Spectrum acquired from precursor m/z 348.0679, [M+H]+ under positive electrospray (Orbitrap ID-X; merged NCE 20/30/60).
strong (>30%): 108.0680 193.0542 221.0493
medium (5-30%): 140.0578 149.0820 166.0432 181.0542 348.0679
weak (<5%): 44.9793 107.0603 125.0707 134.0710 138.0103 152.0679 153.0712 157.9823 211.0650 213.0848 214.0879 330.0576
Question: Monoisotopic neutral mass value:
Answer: 347.0608
Question: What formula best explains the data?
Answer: C15H14ClN5OS
Question: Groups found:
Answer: amide, thioether, benzene ring, pyrimidine, aryl chloride
Question: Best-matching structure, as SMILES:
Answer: Cc1cc(C)n2nc(SCC(=O)Nc3ccc(Cl)cc3)nc2n1
